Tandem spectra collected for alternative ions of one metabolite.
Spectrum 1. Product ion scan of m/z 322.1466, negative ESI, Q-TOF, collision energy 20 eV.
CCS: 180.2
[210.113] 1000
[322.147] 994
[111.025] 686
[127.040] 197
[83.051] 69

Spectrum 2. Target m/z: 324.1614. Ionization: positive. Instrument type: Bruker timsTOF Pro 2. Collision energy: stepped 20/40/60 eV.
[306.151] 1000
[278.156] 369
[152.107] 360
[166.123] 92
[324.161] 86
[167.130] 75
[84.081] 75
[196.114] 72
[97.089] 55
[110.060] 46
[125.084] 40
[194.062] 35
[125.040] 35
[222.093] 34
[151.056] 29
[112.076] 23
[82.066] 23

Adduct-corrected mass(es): 323.1539 from 322.1466 as [M-H]-; 323.1541 from 324.1614 as [M+H]+.
{"formula": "C17H22FNO4", "fragments": "from the [M+H]+ precursor, 306.151 C17H21FNO3+; 278.156 C16H21FNO2+; 167.130 C10H17NO+; 166.123 C10H16NO+; 152.107 C9H14NO+", "smiles": "CC(CC(=O)O)CC(=O)N1CCC(Oc2ccc(F)cc2)CC1"}
